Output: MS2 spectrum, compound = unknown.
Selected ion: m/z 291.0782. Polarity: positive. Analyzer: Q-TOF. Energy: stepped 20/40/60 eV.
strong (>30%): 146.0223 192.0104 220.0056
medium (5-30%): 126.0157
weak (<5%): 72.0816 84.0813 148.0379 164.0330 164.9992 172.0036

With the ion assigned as [M+H]+, the free molecule has mass 291.0782 - 1.0073 = 290.0709.
Taking C12H13F3N2OS from the 56 candidates at 10 ppm (+2.9 ppm error, RDBE 6).
Explaining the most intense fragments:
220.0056 C8H5F3NOS+, loss of pyrrolidine (C4H9N)
192.0104 C7H5F3NS+, loss of C5H9NO
146.0223 C6H3F3N+, loss of C6H11NOS
72.0816 C4H10N+, loss of C8H4F3NOS
Cleavage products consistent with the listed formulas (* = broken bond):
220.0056 *C(=O)CSc1ccc(C(F)(F)F)cn1
192.0104 *CSc1ccc(C(F)(F)F)cn1
146.0223 *c1ccc(C(F)(F)F)cn1
72.0816 *N1CCCC1
Structure: O=C(CSc1ccc(C(F)(F)F)cn1)N1CCCC1 (C12H13F3N2OS).
